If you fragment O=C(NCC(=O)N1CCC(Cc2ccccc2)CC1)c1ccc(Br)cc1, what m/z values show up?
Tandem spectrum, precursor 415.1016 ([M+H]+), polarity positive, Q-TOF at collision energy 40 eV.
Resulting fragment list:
91.054   3 = C7H7+, 117.070   2 = C9H9+, 174.129   5 = C12H16N+, 176.144   100 = C12H18N+, 182.945   37 = C7H4BrO+, 188.144   2 = C13H18N+
